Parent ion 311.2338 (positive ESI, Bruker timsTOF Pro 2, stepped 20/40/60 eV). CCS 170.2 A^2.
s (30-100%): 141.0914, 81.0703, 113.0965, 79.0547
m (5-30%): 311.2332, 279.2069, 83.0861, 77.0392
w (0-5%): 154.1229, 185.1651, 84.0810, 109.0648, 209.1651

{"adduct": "[M+H]+", "fragments": "279.2069 C16H27N2O2+; 141.0914 C8H13O2+; 113.0965 C7H13O+; 83.0861 C6H11+; 81.0703 C6H9+; 79.0547 C6H7+; 77.0392 C6H5+", "formula": "C17H30N2O3", "groups": "amide; methoxy", "smiles": "N1(C(=O)C2(CCOC)CCC2)CCCN(C(=O)C(C)C)CC1"}
